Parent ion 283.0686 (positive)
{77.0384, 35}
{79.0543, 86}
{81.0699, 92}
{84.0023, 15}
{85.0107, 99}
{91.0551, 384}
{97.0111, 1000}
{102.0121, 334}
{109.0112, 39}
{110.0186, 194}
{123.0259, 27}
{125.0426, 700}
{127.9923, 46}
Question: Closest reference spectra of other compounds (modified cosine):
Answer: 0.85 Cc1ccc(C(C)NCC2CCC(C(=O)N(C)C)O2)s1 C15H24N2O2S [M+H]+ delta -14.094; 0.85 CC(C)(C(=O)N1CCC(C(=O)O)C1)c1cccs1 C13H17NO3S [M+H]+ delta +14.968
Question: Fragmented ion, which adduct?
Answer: [M+H]+
Question: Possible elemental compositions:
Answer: C18H12ClF (+0.6 ppm), C11H14N4OS2 (+1.5 ppm), C14H13F2O2P (-2.8 ppm), C16H8F2N2O (+3.0 ppm), C15H10N2O4 (-9.7 ppm); 47 CHNOPSFCl formulas within 10 ppm
Question: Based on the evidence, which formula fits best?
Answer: C11H14N4OS2
Question: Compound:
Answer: 1-methyl-1-[1-(5-methylthiophen-2-yl)ethyl]-3-(1,3,4-thiadiazol-2-yl)urea
Question: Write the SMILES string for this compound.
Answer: Cc1ccc(C(C)N(C)C(=O)Nc2nncs2)s1
Question: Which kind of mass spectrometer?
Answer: Bruker timsTOF Pro 2
Question: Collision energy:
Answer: 60 eV
Question: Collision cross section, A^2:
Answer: 162.3
